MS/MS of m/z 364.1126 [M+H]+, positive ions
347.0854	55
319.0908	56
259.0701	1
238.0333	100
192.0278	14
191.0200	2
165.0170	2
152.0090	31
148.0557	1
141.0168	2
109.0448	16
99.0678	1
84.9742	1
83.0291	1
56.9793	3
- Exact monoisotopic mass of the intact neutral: 363.1053
- Formulas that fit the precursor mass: C17H18FN3O3S (+0.1 ppm), C10H18FN9OS2 (-1.8 ppm), C14H19F2N3O4S (-3.1 ppm), C10H15F2N9O2S (+4.3 ppm); 54 CHNOPSFCl formulas within 5 ppm
- Elemental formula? C17H18FN3O3S
- Formula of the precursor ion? C17H19FN3O3S+
- Write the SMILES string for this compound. C(N)(=O)C1C(C)OCCN1C(=O)c1csc(Cc2ccccc2F)n1
- Instrument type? Orbitrap ID-X, MSn scans merged into one pseudo-MS2
- CE: NCE 15/20/40/60 merged
